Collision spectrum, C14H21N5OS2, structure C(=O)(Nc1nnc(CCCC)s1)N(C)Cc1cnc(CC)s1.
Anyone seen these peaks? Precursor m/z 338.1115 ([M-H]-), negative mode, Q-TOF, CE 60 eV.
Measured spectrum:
82.0419 / 3%
83.0614 / 11%
88.0228 / 3%
92.0499 / 2%
100.0224 / 47% "C4H6NS-"
110.0357 / 4%
112.0223 / 9% "C5H6NS-"
121.0774 / 33%
123.0441 / 2%
125.0176 / 2% "C5H5N2S-"
127.0458 / 2% "C6H9NS-"
128.0553 / 3% "C6H10NS-"
139.0336 / 28% "C6H7N2S-"
155.0648 / 100% "C7H11N2S-"
224.0740 / 2%
CCS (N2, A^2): 188.7
